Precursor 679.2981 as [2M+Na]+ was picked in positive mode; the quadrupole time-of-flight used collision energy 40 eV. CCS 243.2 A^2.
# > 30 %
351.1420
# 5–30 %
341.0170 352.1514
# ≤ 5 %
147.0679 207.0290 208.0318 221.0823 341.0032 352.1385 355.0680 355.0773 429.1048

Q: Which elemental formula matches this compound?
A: C17H20N4O3
Q: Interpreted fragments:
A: 351.1420 C17H20N4NaO3+, 147.0679 C7H7N4+
Q: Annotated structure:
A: O=C(Nc1cnn(CC2CCCO2)c1)NC1COc2ccccc21
